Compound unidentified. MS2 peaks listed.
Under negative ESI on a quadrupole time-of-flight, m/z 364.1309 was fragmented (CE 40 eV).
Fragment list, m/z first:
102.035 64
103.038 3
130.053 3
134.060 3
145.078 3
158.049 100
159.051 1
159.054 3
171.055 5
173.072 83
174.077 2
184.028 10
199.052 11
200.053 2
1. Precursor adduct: [M-H]-
2. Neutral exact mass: 365.1376
3. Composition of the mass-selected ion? C20H18N3O4-
4. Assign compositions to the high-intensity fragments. 199.052 C11H7N2O2-, 184.028 C10H4N2O2-, 173.072 C10H9N2O-, 171.055 C10H7N2O-, 158.049 C9H6N2O-, 134.060 C8H8NO-, 130.053 C8H6N2-, 102.035 C7H4N-
5. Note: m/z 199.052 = C11H7N2O2-
6. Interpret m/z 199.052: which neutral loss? C9H11NO2
7. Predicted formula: C20H19N3O4
8. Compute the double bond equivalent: 13
9. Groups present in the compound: amide; benzene ring
10. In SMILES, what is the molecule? Cn1nc(CC(=O)Nc2ccc3c(c2)OCCCO3)c2ccccc2c1=O
